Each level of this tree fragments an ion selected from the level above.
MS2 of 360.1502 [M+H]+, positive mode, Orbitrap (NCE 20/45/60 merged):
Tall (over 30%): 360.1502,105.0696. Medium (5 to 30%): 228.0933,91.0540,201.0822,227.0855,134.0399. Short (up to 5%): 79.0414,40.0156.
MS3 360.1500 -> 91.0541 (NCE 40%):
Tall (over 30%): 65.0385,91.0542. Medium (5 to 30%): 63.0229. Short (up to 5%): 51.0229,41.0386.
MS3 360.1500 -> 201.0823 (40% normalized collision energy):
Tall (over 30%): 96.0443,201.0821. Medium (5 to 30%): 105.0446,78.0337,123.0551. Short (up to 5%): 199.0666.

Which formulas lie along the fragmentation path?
C22H19FN3O+ -(C15H12FN3O)-> C7H7+
1. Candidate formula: C22H18FN3O
2. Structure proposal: O=C(CCc1ccccc1)Nc1c(-c2ccc(F)cc2)nc2ccccn12
